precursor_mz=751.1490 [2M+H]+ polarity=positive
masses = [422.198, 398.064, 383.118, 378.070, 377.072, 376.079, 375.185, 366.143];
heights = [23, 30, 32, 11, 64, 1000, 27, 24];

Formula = C17H17N3O3S2
Precursor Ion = C34H35N6O6S4+
Instrument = Bruker timsTOF Pro 2
Collision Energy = 20 eV
Ccs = 267.2
